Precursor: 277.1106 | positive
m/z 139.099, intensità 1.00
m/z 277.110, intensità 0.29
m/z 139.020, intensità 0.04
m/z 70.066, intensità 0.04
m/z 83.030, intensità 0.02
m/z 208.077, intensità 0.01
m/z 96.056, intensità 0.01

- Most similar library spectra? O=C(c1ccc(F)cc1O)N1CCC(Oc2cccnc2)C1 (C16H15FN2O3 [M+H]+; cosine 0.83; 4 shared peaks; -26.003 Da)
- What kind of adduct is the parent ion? [M+H]+
- Calc. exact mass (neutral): 276.1023
- Which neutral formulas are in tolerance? C11H18FN2O3P (-2.1 ppm), C13H13FN4O2 (+3.9 ppm), C10H17ClF4N2 (+6.1 ppm); 26 CHNOPSFCl formulas within 10 ppm
- Neutral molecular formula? C13H13FN4O2
- Which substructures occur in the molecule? amide; phenol; benzene ring; aryl fluoride
- Propose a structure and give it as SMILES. CC1c2nncn2CCN1C(=O)c1cccc(F)c1O
- MS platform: Bruker timsTOF Pro 2
- Collision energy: 20/40/60 eV combined
